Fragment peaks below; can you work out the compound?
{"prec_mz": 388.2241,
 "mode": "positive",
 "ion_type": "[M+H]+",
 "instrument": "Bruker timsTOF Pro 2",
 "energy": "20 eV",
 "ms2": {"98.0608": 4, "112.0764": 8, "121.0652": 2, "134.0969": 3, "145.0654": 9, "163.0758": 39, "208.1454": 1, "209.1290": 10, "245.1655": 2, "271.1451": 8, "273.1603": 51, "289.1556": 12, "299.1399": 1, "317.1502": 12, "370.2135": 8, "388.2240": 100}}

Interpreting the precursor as [M+H]+ gives M = 388.2241 - 1.0073, i.e. 387.2168 Da.
Against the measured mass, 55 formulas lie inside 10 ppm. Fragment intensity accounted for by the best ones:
C14H29N9O2S +0.9 ppm, 99%
C21H29N3O4 +2.6 ppm, 100%
C11H27F2N9O4 +3.7 ppm, 62%
C15H30N7O3P +5.3 ppm, 100%
C14H26FN9O3 +6.6 ppm, 100%
Coverage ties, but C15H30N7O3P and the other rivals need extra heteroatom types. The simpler C21H29N3O4 is right (+2.6 ppm; RDBE 9).
Main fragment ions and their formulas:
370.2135 C21H28N3O3+, loss of water (H2O)
317.1502 C17H21N2O4+, loss of pyrrolidine (C4H9N)
289.1556 C16H21N2O3+, loss of C5H9NO
273.1603 C16H21N2O2+, loss of C5H9NO2
271.1451 C16H19N2O2+, loss of C5H11NO2
209.1290 C11H17N2O2+, loss of C10H13NO2
163.0758 C10H11O2+, loss of C11H19N3O2
145.0654 C10H9O+, loss of C11H21N3O3
112.0764 C6H10NO+, loss of C15H20N2O3
Spectrum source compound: Cc1ccc(C(CNC(=O)C2CCN(C(=O)N3CCCC3)CC2)C(=O)O)cc1, C21H29N3O4.
